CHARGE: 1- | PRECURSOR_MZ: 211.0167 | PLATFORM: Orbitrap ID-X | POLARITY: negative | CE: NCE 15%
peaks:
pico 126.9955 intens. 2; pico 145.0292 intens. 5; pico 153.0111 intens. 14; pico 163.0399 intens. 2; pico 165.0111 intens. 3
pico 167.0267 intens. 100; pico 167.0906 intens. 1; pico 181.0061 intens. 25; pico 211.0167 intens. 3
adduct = [M-H]-
neutral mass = 212.0240
precursor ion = C10H8ClO3-
fragments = 181.0061 C9H6ClO2-, 167.0267 C9H8ClO-, 165.0111 C9H6ClO-, 153.0111 C8H6ClO-, 145.0292 C9H5O2-
neutral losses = CH2O (formaldehyde) to 181.0061, CO2 (carbon dioxide) to 167.0267, CH2O2 (formic acid (or H2O + CO)) to 165.0111
formula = C10H9ClO3
rdbe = 6
groups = carboxylic acid, benzene ring, aryl chloride
smiles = O=C(O)C1CCOc2ccc(Cl)cc21
